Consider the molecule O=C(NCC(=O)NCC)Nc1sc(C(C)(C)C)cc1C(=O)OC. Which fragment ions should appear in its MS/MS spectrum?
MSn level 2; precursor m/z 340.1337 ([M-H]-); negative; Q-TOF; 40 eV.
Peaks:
productMz=212.075 ab=122 annotation=C10H14NO2S-
productMz=180.049 ab=1000 annotation=C9H10NOS-
productMz=165.026 ab=327
productMz=164.019 ab=94
productMz=127.052 ab=154 annotation=C5H7N2O2-
